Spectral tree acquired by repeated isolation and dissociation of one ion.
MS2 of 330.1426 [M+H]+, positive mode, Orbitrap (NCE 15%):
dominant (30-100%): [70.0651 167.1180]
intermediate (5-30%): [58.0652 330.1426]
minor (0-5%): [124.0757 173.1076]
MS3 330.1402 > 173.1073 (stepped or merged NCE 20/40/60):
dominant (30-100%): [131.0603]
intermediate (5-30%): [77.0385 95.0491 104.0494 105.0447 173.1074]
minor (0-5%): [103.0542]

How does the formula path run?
C15H19F3N3O2+ -(C4H6F3NO2)-> C11H13N2+
Question: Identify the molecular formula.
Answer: C15H18F3N3O2
Question: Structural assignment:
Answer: C1C(CN2CC(Oc3ccnc(C(F)(F)F)c3)C2)CC(=O)N1C
